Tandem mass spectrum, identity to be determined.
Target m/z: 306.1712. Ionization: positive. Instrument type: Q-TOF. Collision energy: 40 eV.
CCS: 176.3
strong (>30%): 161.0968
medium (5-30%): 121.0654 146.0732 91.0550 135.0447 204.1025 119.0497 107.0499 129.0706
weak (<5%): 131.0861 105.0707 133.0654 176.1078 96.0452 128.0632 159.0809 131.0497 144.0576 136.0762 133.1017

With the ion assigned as [M+H]+, the free molecule has mass 306.1712 - 1.0073 = 305.1639.
19 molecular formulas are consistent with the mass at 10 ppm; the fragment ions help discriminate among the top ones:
C17H23NO4 +4.0 ppm, 99%
C15H20FN5O -4.1 ppm, 90%
C10H20FN7O3 +9.0 ppm, 82%
C13H25FN3O2P -9.6 ppm, 31%
Looks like C17H23NO4 is the answer: fragments fit, +4.0 ppm, RDBE 7.
Here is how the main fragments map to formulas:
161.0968 C11H13O+, loss of C6H11NO3
146.0732 C10H10O+, loss of C7H14NO3
135.0447 C8H7O2+, loss of C9H17NO2
121.0654 C8H9O+, loss of C9H15NO3
91.0550 C7H7+, loss of C10H17NO4; benzyl/tropylium
The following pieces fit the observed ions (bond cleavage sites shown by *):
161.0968 *CCC(C*)c1ccc(OC)cc1
121.0654 *C(*)c1ccc(OC)cc1
The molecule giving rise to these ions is COc1ccc(C2CCN(C(=O)CC(C)(C)C(=O)O)C2)cc1 (C17H23NO4).
